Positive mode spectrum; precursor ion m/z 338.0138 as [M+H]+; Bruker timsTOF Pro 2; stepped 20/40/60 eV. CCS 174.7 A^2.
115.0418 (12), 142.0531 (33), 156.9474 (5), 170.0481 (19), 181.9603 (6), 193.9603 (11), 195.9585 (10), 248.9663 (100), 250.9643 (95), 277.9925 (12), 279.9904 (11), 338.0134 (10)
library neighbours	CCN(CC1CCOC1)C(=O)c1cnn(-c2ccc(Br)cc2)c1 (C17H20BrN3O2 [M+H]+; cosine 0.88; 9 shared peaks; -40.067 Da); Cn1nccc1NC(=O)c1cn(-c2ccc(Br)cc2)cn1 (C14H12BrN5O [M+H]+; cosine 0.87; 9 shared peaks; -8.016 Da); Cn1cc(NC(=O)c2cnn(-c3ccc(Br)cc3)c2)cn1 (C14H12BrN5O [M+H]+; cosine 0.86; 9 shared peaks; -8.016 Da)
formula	C13H12BrN3O3
fragments	277.9925 C11H9BrN3O+; 248.9663 C10H6BrN2O+; 170.0481 C10H6N2O+; 142.0531 C9H6N2+
smiles	COC(=O)CNC(=O)c1cn(-c2ccc(Br)cc2)cn1
